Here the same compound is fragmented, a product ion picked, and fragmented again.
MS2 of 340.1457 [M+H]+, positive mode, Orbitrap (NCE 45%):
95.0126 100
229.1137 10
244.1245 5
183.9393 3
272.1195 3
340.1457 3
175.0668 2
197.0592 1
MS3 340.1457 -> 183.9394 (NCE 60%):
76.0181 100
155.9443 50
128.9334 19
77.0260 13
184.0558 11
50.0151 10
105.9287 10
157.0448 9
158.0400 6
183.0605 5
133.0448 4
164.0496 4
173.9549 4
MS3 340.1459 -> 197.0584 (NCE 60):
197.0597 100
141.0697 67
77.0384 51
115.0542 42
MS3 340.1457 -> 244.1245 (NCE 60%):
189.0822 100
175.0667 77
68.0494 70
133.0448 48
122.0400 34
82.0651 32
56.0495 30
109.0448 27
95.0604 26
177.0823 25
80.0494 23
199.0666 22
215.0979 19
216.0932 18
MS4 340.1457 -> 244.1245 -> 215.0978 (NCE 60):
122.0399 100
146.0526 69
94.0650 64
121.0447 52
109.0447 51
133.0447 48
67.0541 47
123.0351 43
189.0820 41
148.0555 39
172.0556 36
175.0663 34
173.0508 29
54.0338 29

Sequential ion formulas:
C19H19FN3O2+ -(C8H12FO)-> C11H7N3O+
C19H19FN3O2+ -(C5H4O2)-> C14H15FN3+ -(CH3N)-> C13H12FN2+
1. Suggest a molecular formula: C19H18FN3O2
2. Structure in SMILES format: O=C(c1ccoc1)N1CCCC(c2cc(-c3ccc(F)cc3)n[nH]2)C1
3. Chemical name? 3-[3-(4-FLUOROPHENYL)-1H-PYRAZOL-5-YL]-1-(FURAN-3-CARBONYL)PIPERIDINE
